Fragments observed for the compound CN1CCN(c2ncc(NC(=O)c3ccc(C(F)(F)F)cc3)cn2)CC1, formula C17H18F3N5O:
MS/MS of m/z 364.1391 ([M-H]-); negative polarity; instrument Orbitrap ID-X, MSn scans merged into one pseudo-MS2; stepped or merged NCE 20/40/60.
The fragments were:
+++ > 30 %: 145.0270, 364.1387
++ 5–30 %: 68.9957, 93.0345, 218.1045
+ ≤ 5 %: 41.9983, 159.0312, 161.0469, 189.0169, 293.0657
